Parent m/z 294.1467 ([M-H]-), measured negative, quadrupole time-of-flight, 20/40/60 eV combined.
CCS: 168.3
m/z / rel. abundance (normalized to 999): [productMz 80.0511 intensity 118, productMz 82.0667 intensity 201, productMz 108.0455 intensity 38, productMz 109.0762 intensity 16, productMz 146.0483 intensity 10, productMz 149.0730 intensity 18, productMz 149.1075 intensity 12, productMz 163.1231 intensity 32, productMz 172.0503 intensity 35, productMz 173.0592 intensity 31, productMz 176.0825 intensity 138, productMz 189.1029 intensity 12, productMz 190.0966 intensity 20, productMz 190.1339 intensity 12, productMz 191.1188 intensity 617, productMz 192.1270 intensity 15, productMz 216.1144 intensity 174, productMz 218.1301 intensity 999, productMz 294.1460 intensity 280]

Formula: C14H21N3O4
Fragments: 218.1301 C12H16N3O-, 191.1188 C11H15N2O-, 82.0667 C5H8N-
Smiles: CCCn1cc(C(=O)N2CCCC2(COC)C(=O)O)cn1
Name: 2-(methoxymethyl)-1-(1-propyl-1H-pyrazole-4-carbonyl)pyrrolidine-2-carboxylic acid
